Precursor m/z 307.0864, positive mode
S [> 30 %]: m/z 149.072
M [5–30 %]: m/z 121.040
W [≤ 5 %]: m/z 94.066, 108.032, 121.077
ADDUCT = [M+H]+
NEUTRAL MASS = 306.0787
FORMULA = C13H14N4O3S
PRECURSOR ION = C13H15N4O3S+
FRAGMENTS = 149.072 C8H9N2O+; 121.040 C6H5N2O+
SMILES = C1CCn2ncc(C(=O)NCc3nc(C(=O)O)cs3)c2C1
NAME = 2-[({4H,5H,6H,7H-pyrazolo[1,5-a]pyridin-3-yl}formamido)methyl]-1,3-thiazole-4-carboxylic acid
INSTRUMENT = Bruker timsTOF Pro 2
COLLISION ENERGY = stepped 20/40/60 eV
CCS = 171.6
